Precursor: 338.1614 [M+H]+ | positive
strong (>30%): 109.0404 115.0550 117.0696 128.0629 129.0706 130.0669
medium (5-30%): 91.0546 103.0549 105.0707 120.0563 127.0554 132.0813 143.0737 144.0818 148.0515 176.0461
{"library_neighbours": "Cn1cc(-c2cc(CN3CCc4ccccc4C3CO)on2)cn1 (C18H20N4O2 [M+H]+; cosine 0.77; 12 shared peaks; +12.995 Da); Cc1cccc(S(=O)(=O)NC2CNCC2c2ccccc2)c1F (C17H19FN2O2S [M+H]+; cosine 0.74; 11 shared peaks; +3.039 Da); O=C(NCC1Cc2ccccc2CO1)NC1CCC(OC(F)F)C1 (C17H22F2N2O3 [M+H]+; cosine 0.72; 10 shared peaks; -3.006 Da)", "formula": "C18H19N5O2", "precursor_ion": "C18H20N5O2+", "fragments": "128.0629 C10H8+; 117.0696 C9H9+; 109.0404 C5H5N2O+", "groups": "amide; secondary amine; benzene ring; pyrazole", "smiles": "Cn1ccc(-c2cc(C(=O)NCC3Cc4ccccc4CN3)no2)n1", "instrument": "Bruker timsTOF Pro 2", "collision_energy": "60 eV", "ccs": "187.3"}
